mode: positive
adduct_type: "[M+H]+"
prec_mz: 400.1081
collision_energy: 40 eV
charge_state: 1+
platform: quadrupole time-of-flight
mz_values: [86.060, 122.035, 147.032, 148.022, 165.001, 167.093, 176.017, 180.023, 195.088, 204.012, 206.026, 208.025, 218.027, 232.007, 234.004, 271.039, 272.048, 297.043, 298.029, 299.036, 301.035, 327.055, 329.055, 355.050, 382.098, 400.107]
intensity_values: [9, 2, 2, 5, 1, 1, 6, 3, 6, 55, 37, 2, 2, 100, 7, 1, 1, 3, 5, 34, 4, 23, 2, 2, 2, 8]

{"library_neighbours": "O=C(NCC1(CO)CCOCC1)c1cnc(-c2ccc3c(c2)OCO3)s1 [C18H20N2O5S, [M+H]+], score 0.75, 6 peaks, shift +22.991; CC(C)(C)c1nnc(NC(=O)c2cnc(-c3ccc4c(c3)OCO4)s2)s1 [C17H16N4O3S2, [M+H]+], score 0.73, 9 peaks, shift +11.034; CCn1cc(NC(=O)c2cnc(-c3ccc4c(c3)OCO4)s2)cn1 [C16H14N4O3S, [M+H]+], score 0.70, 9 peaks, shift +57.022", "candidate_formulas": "C13H20F2N3O7P (+0.3 ppm), C20H18ClF4NO (-1.2 ppm), C18H17N5O4S (+1.8 ppm), C12H25ClF2NO7P (-4.3 ppm), C14H20ClF6NO3 (-6.9 ppm); 174 CHNOPSFCl formulas within 10 ppm", "formula": "C18H17N5O4S", "groups": "amide, benzene ring, pyrazole, thiazole", "smiles": "CN(C)C(=O)Cn1cc(NC(=O)c2cnc(-c3ccc4c(c3)OCO4)s2)cn1", "name": "2-(1,3-dioxaindan-5-yl)-N-{1-[(dimethylcarbamoyl)methyl]-1H-pyrazol-4-yl}-1,3-thiazole-5-carboxamide"}
